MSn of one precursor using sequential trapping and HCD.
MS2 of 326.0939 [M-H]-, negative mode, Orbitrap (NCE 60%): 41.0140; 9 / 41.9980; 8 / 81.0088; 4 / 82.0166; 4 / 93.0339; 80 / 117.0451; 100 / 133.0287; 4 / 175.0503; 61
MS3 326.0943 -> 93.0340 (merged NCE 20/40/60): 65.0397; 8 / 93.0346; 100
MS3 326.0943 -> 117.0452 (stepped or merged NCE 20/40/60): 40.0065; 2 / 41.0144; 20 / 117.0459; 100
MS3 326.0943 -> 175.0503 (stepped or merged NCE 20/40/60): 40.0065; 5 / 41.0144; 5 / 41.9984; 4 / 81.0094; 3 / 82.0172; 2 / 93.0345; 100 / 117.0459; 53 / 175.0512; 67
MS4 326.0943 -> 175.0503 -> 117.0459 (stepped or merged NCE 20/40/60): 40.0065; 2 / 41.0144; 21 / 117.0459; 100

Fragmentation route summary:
C17H13FN3O3- -(C11H8FN3O2)-> C6H5O-
formula: C17H14FN3O3
smiles: O=C(COc1ccccc1)Nc1nnc(Cc2ccc(F)cc2)o1
